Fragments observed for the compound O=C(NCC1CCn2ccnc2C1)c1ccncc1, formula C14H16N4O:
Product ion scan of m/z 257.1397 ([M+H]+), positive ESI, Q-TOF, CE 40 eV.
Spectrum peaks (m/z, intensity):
ions <- data.frame(moz = c(78.034, 81.045, 106.029, 107.061, 119.061, 120.069, 121.076, 133.076, 135.092, 178.098, 239.130, 257.140),
  intensity = c(29, 21, 53, 14, 21, 23, 73, 14, 100, 25, 16, 27),
  label = c("C5H4N+", "C4H5N2+", "C6H4NO+", "C6H7N2+", "C7H7N2+", "C7H8N2+", "C7H9N2+", "C8H9N2+", "C8H11N2+", "C9H12N3O+", "C14H15N4+", "C14H17N4O+"))
CCS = 161.6
